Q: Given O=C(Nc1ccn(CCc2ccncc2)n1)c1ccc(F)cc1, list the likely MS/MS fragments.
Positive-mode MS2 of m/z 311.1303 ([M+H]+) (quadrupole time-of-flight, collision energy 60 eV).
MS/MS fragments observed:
77.0385(9) = C6H5+
78.0342(4) = C5H4N+
79.0544(3) = C6H7+
95.0297(5) = C6H4F+
106.0654(100) = C7H8N+
